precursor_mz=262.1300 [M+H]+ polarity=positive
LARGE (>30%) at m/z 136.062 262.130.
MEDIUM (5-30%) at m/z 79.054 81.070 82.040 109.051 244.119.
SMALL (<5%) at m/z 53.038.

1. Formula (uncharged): C12H15N5O2
2. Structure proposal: O=C(O)C1CCC(Nc2nccn3cnnc23)CC1
3. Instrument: Orbitrap ID-X
4. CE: NCE 20/30/60 merged
